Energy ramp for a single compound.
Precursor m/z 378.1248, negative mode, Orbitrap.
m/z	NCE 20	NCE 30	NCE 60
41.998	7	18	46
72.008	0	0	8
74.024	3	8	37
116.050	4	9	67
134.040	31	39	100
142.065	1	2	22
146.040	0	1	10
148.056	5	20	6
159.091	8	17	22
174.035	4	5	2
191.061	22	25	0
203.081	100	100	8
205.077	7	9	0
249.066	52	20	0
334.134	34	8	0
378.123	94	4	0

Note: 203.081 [C11H11N2O2-] is the top peak at low CE, replaced by 134.040 [C8H5FN-] once the energy is high.
1. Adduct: [M-H]-
2. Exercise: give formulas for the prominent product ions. 334.134 C20H17FN3O-, 203.081 C11H11N2O2-, 159.091 C10H11N2-, 148.056 C9H7FN-, 146.040 C9H5FN-, 142.065 C10H8N-, 134.040 C8H5FN-, 116.050 C8H6N-
3. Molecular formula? C21H18FN3O3
4. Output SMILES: O=C(Cn1ccc2ccc(F)cc21)NC(Cc1c[nH]c2ccccc12)C(=O)O
